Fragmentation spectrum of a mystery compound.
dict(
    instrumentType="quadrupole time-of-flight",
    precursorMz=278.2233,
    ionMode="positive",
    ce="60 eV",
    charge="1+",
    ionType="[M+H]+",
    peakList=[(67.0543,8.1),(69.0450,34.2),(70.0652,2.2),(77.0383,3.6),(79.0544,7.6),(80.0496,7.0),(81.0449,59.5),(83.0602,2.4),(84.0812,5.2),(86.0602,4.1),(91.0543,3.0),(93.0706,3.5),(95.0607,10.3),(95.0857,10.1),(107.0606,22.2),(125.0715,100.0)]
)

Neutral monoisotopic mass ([M+H]+): 278.2233 - 1.0073 = 277.2160 Da
Note: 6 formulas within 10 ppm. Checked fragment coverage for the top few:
C16H27N3O +2.2 ppm, 100%
C14H32NO2P -3.8 ppm, 72%
C9H24FN9 +7.8 ppm, 23%
Under C16H27N3O, m/z 69.0450 reads as C3H5N2+; under C14H32NO2P it has no valid formula.
C16H27N3O was retained as the molecular formula: +2.2 ppm, RDBE 5, best fragment agreement.
Product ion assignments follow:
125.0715 C6H9N2O+, loss of C10H19N
107.0606 C6H7N2+, loss of C10H21NO
95.0857 C7H11+, loss of C9H17N3O
95.0607 C5H7N2+, loss of C11H21NO
81.0449 C4H5N2+, loss of C12H23NO
80.0496 C5H6N+, loss of C11H22N2O
79.0544 C6H7+, loss of C10H21N3O
69.0450 C3H5N2+, loss of C13H23NO
67.0543 C5H7+, loss of C11H21N3O
The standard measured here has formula C16H27N3O and structure OC(CN1CCCC1C1CCCCC1)Cn1cccn1.
